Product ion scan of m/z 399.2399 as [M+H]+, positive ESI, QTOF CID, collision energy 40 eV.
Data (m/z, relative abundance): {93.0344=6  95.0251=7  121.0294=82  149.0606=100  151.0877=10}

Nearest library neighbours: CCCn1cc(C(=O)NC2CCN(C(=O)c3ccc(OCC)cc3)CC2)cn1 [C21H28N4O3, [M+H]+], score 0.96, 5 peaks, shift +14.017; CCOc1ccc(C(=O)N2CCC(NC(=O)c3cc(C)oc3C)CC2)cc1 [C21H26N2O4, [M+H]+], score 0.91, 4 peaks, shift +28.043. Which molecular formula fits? C22H30N4O3. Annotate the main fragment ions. 151.0877 C8H11N2O+; 149.0606 C9H9O2+; 121.0294 C7H5O2+. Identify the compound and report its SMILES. CCOc1ccc(C(=O)N2CCC(NC(=O)c3cnn(CC(C)C)c3)CC2)cc1.
